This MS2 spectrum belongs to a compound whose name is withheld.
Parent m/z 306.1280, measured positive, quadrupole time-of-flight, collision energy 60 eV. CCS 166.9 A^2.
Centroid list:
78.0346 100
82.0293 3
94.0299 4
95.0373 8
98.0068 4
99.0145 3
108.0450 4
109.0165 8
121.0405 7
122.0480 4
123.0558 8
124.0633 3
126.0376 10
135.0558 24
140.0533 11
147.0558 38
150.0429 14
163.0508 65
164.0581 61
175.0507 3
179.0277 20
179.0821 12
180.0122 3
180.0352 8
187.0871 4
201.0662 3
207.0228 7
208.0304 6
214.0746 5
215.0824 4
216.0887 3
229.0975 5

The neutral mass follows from [M+H]+ as 306.1280 - 1.0073 = 305.1207 Da.
Tolerance 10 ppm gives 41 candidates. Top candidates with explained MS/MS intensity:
C15H19N3O2S +3.0 ppm, 99%
C10H20ClN7S +5.8 ppm, 94%
C8H16FN9OS +8.1 ppm, 94%
Most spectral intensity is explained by C15H19N3O2S; it sits at +3.0 ppm with RDBE 8.
How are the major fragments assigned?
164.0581 C8H8N2O2+, loss of C7H12NS
163.0508 C8H7N2O2+, loss of C7H13NS
147.0558 C8H7N2O+, loss of C7H13NOS
135.0558 C7H7N2O+, loss of C8H13NOS
78.0346 C5H4N+, loss of C10H16N2O2S
Putative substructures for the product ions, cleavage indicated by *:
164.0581 *C(=O)N(C)c1ncccc1OC
163.0508 *C(=O)N(C)c1ncccc1OC
135.0558 *N(C)c1ncccc1OC
78.0346 *c1cccnc1*
Match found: C15H19N3O2S / COc1cccnc1N(C)C(=O)c1scnc1C(C)(C)C
